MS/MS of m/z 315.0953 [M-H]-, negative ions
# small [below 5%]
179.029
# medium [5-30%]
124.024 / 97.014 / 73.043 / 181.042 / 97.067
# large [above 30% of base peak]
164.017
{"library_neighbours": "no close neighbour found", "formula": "C14H21ClN2O2S", "smiles": "CC(C)(C)CC(=O)NCC(=O)NCCc1ccc(Cl)s1", "instrument": "Bruker timsTOF Pro 2", "collision_energy": "60 eV", "ccs": "179.6"}
